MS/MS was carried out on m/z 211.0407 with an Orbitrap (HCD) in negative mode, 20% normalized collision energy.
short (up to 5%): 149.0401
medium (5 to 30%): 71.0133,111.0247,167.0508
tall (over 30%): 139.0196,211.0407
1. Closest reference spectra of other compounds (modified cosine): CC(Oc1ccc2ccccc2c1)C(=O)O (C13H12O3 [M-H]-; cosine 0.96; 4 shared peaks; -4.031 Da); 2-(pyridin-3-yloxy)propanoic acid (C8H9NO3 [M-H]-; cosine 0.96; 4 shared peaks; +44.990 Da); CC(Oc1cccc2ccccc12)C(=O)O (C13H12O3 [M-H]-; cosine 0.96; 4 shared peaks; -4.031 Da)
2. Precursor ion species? [M-H]-
3. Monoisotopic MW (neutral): 212.0485
4. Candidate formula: C10H9FO4
5. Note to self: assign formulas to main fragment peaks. 167.0508 C9H8FO2-, 139.0196 C7H4FO2-, 111.0247 C6H4FO-
6. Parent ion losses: CO2 (carbon dioxide) to 167.0508
7. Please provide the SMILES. O=C(O)C1CC(O)c2cc(F)ccc2O1
8. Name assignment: 6-Fluoro-4-hydroxy-3,4-dihydro-2H-1-benzopyran-2-carboxylic acid
